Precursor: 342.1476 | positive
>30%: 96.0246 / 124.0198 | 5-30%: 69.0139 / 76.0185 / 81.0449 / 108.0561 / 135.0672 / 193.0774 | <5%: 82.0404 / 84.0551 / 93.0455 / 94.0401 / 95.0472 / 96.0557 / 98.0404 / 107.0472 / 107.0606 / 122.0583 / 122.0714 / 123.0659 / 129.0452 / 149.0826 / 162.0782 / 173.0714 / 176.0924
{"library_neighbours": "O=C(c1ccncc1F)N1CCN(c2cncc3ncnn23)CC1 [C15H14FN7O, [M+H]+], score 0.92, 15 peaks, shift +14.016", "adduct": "[M+H]+", "candidate_formulas": "C16H16FN7O (+0.8 ppm), C15H23N3O4S (-1.8 ppm), C11H19N9O2S (+6.1 ppm), C12H21F6NO3 (-6.6 ppm); 54 CHNOPSFCl formulas within 10 ppm", "formula": "C16H16FN7O", "smiles": "Cc1nc2cncc(N3CCN(C(=O)c4ccncc4F)CC3)n2n1", "instrument": "Bruker timsTOF Pro 2", "collision_energy": "60 eV", "ccs": "182.7"}
